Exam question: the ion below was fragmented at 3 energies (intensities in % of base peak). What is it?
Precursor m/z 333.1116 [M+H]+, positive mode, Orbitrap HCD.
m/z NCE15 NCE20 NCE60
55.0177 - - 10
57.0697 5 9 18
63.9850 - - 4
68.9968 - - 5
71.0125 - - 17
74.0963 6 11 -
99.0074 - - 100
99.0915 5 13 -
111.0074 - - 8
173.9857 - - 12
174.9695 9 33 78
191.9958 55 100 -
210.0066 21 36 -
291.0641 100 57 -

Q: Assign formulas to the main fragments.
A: 291.0641 C10H15N2O6S+, 191.9958 C5H6NO5S+, 174.9695 C5H3O5S+, 173.9857 C5H4NO4S+, 99.0915 C5H11N2+, 74.0963 C4H12N+, 71.0125 C3H3O2+, 57.0697 C4H9+
Q: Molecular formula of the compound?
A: C13H20N2O6S
Q: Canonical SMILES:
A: CCCCNC(=O)NS(=O)(=O)c1ccc(C(=O)OC(C)C)o1
Q: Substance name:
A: isopropyl 5-({[(butylamino)carbonyl]amino}sulfonyl)-2-furoate
